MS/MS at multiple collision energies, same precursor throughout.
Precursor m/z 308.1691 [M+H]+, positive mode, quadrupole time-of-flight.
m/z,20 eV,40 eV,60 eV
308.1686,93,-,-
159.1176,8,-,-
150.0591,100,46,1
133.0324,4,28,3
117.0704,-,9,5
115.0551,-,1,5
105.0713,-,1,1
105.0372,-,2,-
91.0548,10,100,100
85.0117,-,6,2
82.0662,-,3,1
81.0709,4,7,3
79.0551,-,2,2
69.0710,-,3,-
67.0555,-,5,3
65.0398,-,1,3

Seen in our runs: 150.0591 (C5H12NO2S+) tops the low-energy scan, 91.0548 (C7H7+) tops the high-energy scan.
fragments: 150.0591 C5H12NO2S+; 133.0324 C5H9O2S+; 91.0548 C7H7+
formula: C17H25NO2S
smiles: O=S1(=O)CCCC1CNC1CCC(Cc2ccccc2)C1
name: 2-{[(3-benzylcyclopentyl)amino]methyl}-1lambda6-thiolane-1,1-dione
